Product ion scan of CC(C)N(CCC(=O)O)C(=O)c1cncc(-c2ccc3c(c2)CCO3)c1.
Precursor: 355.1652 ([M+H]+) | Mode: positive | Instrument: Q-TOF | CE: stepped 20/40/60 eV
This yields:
strong (>30%): 355.167 [C20H23N2O4+]
medium (5-30%): 196.077 [C13H10NO+] 197.084 [C13H11NO+] 198.092 [C13H12NO+] 224.072 [C14H10NO2+] 226.087 [C14H12NO2+] 253.098 [C15H13N2O2+] 313.119 [C17H17N2O4+]
weak (<5%): 167.074 [C12H9N+] 168.081 [C12H10N+] 171.081 241.098 [C14H13N2O2+] 242.085
